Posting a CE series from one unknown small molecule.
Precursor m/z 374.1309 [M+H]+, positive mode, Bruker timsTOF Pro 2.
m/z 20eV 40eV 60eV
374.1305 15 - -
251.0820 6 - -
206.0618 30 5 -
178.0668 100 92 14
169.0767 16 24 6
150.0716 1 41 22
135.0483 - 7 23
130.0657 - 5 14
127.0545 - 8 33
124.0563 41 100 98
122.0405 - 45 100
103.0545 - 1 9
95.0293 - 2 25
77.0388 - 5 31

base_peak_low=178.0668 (C10H9FNO+); base_peak_high=122.0405 (C7H5FN+)
{"fragments": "178.0668 C10H9FNO+, 150.0716 C9H9FN+, 135.0483 C8H6FN+, 130.0657 C9H8N+, 127.0545 C10H7+, 124.0563 C7H7FN+, 122.0405 C7H5FN+, 95.0293 C6H4F+", "formula": "C22H16FN3O2", "smiles": "O=C1CC(c2nc(-c3ccc4ccccc4c3)no2)CN1c1ccccc1F"}
